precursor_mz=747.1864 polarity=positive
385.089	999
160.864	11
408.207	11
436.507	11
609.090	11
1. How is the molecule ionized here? [2M+Na]+
2. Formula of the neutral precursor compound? C17H13F3N4O2
3. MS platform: Bruker timsTOF Pro 2
4. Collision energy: 20 eV
5. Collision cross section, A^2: 251.4
